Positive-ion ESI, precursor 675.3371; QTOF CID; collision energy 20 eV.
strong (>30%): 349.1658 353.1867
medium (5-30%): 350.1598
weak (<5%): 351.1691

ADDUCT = [2M+Na]+
NEUTRAL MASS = 326.1743
FORMULA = C18H22N4O2
